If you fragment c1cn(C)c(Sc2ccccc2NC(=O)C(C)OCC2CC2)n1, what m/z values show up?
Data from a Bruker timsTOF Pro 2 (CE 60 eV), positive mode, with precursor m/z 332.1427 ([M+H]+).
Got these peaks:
**5-30%** 83.061 [C4H7N2+] / 109.011 [C6H5S+] / 117.058 [C8H7N+] / 118.066 [C8H8N+] / 124.022 [C6H6NS+] / 148.022 [C8H6NS+] / 150.037 [C8H8NS+]
**above 30% of base peak** 71.991 / 93.058 [C6H7N+] / 106.066 / 113.018 [C4H5N2S+] / 114.025 [C4H6N2S+]
